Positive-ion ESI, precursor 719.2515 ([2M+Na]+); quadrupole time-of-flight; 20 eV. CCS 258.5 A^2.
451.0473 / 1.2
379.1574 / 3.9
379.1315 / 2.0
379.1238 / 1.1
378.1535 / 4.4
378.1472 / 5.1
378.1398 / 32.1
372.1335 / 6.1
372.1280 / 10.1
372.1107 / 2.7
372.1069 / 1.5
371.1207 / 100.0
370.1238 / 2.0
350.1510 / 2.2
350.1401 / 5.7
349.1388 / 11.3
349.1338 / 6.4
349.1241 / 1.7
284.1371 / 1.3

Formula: C17H20N2O6
Fragments: 371.1207 C17H20N2NaO6+
